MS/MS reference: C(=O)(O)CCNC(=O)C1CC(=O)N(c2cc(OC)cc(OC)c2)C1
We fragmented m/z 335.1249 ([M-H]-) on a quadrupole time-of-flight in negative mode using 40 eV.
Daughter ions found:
• 98.024;100 C4H4NO2-
• 110.024;29 C5H4NO2-
• 137.048;6 C7H7NO2-
• 152.071;4 C8H10NO2-
